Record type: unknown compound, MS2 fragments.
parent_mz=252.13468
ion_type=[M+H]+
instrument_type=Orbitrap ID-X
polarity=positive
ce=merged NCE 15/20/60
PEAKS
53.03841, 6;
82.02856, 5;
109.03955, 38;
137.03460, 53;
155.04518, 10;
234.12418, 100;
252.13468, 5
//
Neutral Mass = 251.1270
Precursor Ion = C12H18N3O3+
Fragments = 234.12418 C12H16N3O2+; 155.04518 C6H7N2O3+; 137.03460 C6H5N2O2+; 109.03955 C5H5N2O+; 82.02856 C4H4NO+; 53.03841 C4H5+
Neutral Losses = H2O (water) to 234.12418
Formula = C12H17N3O3
Rdbe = 6
Groups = carboxylic acid, amide, piperidine, pyrazole
Smiles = CC1CCN(C(=O)c2c(C(=O)O)cnn2C)CC1
